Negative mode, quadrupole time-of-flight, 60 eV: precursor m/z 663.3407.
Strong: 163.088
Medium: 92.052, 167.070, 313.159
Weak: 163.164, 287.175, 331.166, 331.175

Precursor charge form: [2M-H]-. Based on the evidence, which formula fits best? C18H24N2O4. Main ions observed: 167.070 C9H11O3-, 163.088 C9H11N2O-, 92.052 C6H6N-. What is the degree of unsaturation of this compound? 8. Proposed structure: CCNC(=O)c1ccc(NC(=O)CC2(C(=O)O)CCCCC2)cc1. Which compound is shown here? 1-({[4-(ethylcarbamoyl)phenyl]carbamoyl}methyl)cyclohexane-1-carboxylic acid.
